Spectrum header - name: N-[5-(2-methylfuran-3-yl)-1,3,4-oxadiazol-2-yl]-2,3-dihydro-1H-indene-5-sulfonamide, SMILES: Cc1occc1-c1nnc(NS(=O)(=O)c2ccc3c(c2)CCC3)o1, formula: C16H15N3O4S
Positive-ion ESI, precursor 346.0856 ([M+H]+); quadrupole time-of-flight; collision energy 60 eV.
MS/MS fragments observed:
strong (>30%): 91.0548 [C7H7+] 115.0549 [C9H7+] 117.0707 [C9H9+]
weak (<5%): 109.0291
